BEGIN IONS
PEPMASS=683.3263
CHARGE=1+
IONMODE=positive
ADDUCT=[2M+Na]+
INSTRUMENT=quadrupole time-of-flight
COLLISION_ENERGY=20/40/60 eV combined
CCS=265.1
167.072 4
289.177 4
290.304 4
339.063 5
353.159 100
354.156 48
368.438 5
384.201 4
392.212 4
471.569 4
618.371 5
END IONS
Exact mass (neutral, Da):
330.1692
Which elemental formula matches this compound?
C17H22N4O3
What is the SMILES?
CCC(C)n1ncc(NC(=O)NCc2cccc(C(=O)O)c2)c1C
